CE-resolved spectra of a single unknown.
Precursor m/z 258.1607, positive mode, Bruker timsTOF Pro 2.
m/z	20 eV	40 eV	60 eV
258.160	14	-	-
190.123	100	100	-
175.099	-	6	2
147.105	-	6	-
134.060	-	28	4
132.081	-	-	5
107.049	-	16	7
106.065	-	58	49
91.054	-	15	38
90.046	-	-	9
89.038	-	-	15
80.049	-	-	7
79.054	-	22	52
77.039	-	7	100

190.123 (C12H16NO+) is most intense at low collision energy but is overtaken by 77.039 (C6H5+) at high collision energy.
Precursor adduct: [M+H]+. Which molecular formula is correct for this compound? C15H19N3O. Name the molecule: 2,2-dimethyl-N-{3-[(1H-pyrazol-1-yl)methyl]phenyl}propanamide. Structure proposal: CC(C)(C)C(=O)Nc1cccc(Cn2cccn2)c1.
